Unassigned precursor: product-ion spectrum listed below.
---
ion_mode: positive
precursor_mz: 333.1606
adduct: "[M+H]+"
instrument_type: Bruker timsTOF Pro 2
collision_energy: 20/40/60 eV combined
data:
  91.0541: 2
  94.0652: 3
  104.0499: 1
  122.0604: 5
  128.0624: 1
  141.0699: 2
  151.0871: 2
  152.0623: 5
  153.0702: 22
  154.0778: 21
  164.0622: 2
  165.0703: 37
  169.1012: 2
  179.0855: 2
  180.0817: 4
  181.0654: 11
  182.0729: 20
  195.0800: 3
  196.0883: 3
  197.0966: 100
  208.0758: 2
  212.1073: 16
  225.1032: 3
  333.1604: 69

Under [M+H]+, neutral M equals 333.1606 - 1.0073 = 332.1533 Da.
53 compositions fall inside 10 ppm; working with C21H20N2O2 (+2.5 ppm; RDBE 13).
MS2 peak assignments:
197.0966 C14H13O+, loss of C7H8N2O
182.0729 C13H10O+, loss of C8H11N2O
165.0703 C13H9+, loss of C8H12N2O2
154.0778 C12H10+, loss of C9H11N2O2
153.0702 C12H9+, loss of C9H12N2O2
Best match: N-[(4-methoxyphenyl)(phenyl)methyl]-6-methylpyridine-3-carboxamide (C21H20N2O2), SMILES c1(OC)ccc(C(NC(=O)c2ccc(C)nc2)c2ccccc2)cc1
